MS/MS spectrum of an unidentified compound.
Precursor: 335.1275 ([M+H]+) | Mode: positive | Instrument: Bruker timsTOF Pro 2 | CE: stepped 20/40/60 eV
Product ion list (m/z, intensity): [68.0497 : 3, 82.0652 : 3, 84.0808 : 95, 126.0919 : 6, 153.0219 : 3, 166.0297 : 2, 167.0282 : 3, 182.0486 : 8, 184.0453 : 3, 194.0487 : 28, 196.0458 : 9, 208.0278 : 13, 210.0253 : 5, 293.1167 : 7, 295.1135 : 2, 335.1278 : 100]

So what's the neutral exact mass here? 334.1197
What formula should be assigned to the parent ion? C16H20ClN4O2+
Fragment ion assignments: 293.1167 C14H18ClN4O+, 208.0278 C9H7ClN3O+, 194.0487 C9H9ClN3+, 182.0486 C8H9ClN3+, 126.0919 C7H12NO+, 84.0808 C5H10N+, 82.0652 C5H8N+
Annotate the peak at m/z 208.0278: C9H7ClN3O+
Neutral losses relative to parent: C2H2O (ketene) to 293.1167
What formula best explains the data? C16H19ClN4O2
What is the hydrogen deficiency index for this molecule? 9
Detected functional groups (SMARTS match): amide; benzene ring; pyrrolidine; imidazole; aryl chloride
Connectivity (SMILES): CC(=O)N1CCC(C)(C(=O)Nc2nc3cccc(Cl)c3n2C)C1
